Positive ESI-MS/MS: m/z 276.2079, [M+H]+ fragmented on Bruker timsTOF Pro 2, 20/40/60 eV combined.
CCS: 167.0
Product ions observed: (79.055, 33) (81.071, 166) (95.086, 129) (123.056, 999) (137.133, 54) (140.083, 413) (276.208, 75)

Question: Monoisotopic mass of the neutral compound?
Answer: 275.1998
Question: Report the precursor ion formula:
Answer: C16H26N3O+
Question: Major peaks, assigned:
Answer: 140.083 C6H10N3O+; 137.133 C10H17+; 123.056 C6H7N2O+; 95.086 C7H11+; 81.071 C6H9+; 79.055 C6H7+
Question: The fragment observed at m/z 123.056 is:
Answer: C6H7N2O+
Question: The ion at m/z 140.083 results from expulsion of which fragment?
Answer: C10H16
Question: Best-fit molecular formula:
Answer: C16H25N3O
Question: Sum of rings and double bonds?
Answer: 6
Question: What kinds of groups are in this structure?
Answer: amide, pyrazole
Question: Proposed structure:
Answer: Cc1[nH]nc(C(=O)NC2CCCCC23CCCC3)c1C
